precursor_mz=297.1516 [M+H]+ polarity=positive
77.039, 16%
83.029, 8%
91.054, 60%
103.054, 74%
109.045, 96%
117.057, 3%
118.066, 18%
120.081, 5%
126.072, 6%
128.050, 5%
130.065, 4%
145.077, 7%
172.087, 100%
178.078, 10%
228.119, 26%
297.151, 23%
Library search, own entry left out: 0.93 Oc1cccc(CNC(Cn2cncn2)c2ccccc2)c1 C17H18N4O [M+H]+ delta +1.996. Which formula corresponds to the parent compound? C17H17FN4. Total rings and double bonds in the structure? 11. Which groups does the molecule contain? secondary amine; benzene ring; aryl fluoride. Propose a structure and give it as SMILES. Fc1ccccc1CNC(Cn1cncn1)c1ccccc1. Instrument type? Bruker timsTOF Pro 2. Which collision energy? stepped 20/40/60 eV. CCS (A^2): 165.8.
